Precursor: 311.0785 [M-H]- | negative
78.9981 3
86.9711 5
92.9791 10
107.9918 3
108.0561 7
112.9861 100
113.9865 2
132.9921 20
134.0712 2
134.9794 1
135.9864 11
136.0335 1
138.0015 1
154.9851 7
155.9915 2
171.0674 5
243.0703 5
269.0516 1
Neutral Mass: 312.0856
Formula: C13H14F2N4OS
Fragments: 243.0703 C12H11N4S-; 135.9864 C6H2NOS-; 132.9921 C5H3F2S-; 112.9861 C5H2FS-; 108.0561 C5H6N3-; 92.9791 C5HS-
Smiles: Cc1nc2n(n1)CC(NC(=O)c1ccsc1C(F)F)CC2
Instrument: Bruker timsTOF Pro 2
Collision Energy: 40 eV
Ccs: 183.3
